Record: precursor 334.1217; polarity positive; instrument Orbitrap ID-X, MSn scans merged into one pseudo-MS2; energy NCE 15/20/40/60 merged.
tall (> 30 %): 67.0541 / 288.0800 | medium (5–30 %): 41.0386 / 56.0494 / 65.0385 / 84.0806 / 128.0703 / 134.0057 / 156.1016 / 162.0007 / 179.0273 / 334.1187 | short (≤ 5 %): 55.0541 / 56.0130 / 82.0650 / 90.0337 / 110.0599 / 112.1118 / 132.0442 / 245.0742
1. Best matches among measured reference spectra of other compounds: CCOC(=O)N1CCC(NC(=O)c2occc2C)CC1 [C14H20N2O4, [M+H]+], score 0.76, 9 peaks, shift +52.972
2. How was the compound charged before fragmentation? [M+H]+
3. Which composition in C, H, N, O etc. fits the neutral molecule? C16H19N3O3S
4. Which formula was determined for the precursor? C16H20N3O3S+
5. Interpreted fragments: 288.0800 C14H14N3O2S+; 162.0007 C8H4NOS+; 67.0541 C5H7+
6. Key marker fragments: 84.0806 = tetrahydropyridinium (piperidine type)
7. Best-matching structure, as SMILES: C1CC(n2c(=S)[nH]c3ccccc3c2=O)CCN1C(=O)OCC
